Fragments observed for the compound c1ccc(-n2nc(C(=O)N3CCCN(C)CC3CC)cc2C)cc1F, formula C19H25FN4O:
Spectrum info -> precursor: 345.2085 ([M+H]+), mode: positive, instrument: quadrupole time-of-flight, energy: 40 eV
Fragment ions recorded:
s, over 30%: m/z 203.062 [C11H8FN2O+]
m, 5 to 30%: m/z 274.136 [C15H17FN3O+]	260.120 [C14H15FN3O+]	202.078 [C11H9FN3+]
w, up to 5%: m/z 133.065
Collision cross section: 180.6
